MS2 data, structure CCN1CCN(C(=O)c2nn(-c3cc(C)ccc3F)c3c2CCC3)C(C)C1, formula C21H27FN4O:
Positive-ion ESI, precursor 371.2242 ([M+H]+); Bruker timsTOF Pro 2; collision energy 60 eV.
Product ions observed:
M/Z & Intensity \\
109.0458 & 11 \\
136.0568 & 8 \\
149.0643 & 100 \\
187.0675 & 17 \\
200.0776 & 8 \\
215.0984 & 15 \\
242.1094 & 12 \\
243.0932 & 90 \\
Collision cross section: 190.4
